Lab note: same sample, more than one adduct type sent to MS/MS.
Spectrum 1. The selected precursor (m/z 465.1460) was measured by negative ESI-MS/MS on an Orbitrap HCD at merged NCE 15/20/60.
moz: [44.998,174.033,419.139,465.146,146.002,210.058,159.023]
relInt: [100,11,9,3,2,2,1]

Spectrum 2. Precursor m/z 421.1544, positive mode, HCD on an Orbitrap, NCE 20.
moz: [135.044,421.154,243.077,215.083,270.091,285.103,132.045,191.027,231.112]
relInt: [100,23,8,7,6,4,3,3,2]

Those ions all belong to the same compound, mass 420.1478 from 465.1460 as [M+HCOO]-; 420.1471 from 421.1544 as [M+H]+.
1. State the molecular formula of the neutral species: C19H24N4O5S
2. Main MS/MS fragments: from the [M+H]+ precursor, 215.083 C12H11N2O2+; 135.044 C8H7O2+; 132.045 C8H6NO+
3. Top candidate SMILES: CCn1cnc(S(=O)(=O)N2CCC(C(=O)NCc3ccc4c(c3)OCO4)CC2)c1
4. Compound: N-[(2H-1,3-BENZODIOXOL-5-YL)METHYL]-1-[(1-ETHYL-1H-IMIDAZOL-4-YL)SULFONYL]PIPERIDINE-4-CARBOXAMIDE
